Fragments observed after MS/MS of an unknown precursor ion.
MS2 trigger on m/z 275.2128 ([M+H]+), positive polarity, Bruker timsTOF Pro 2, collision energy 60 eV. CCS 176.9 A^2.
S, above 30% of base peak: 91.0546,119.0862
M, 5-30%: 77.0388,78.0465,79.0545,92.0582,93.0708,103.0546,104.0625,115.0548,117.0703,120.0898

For [M+H]+ the neutral molecule weighs 275.2128 - 1.0073 = 274.2055.
10 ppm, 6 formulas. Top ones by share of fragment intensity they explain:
C14H27FN2O2 -0.5 ppm, 6%
C17H26N2O +3.7 ppm, 94%
C10H23FN8 +9.3 ppm, 16%
With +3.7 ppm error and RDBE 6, C17H26N2O fits the fragments better than the alternatives.
Top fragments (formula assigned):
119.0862 C9H11+, loss of C8H16N2O
104.0625 C8H8+, loss of C9H19N2O
103.0546 C8H7+, loss of C9H20N2O
91.0546 C7H7+, loss of C10H20N2O; benzyl/tropylium
77.0388 C6H5+, loss of C11H22N2O; phenyl
Matched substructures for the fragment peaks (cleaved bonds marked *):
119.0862 *Cc1cccc(C)c1C
104.0625 *c1cccc(C)c1C
103.0546 *c1cccc(C)c1C
The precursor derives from (1r,4r)-4-({[(2,3-dimethylphenyl)methyl]amino}methyl)cyclohexane-1-carboxamide (C17H26N2O), SMILES Cc1cccc(CNCC2CCC(C(N)=O)CC2)c1C.
